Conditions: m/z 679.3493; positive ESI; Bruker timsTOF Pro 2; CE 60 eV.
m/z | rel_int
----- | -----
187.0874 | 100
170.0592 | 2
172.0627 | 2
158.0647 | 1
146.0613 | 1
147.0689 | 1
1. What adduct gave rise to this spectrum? [2M+H]+
2. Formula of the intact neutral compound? C18H21N5O2
3. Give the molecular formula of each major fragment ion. 187.0874 C11H11N2O+
4. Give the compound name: (1R,2R,3S)-3-({[1-(4-methoxyphenyl)-1H-pyrazol-4-yl]methyl}amino)-2-(1H-pyrazol-1-yl)cyclobutan-1-ol
5. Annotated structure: N(Cc1cnn(-c2ccc(OC)cc2)c1)C1CC(O)C1n1cccn1
